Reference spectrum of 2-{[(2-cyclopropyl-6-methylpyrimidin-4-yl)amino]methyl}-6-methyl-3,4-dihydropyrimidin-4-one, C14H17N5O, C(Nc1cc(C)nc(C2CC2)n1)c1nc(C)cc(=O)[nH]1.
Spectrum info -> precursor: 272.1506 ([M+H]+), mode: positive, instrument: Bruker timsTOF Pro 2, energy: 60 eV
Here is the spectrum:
188.0827 (0.087), 162.1036 (1.000) = C9H12N3+, 148.0883 (0.265) = C8H10N3+, 147.0798 (0.105), 146.0720 (0.111) = C8H8N3+, 135.0924 (0.107) = C8H11N2+, 133.0766 (0.998) = C8H9N2+, 124.0636 (0.272), 111.0559 (0.089) = C5H7N2O+, 107.0607 (0.095) = C6H7N2+, 106.0528 (0.117) = C6H6N2+, 105.0455 (0.116) = C6H5N2+, 96.0452 (0.083), 95.0610 (0.415) = C5H7N2+, 93.0447 (0.080) = C5H5N2+, 92.0502 (0.208), 84.0448 (0.225), 82.0532 (0.190) = C4H6N2+, 80.0505 (0.100), 68.0501 (0.106)
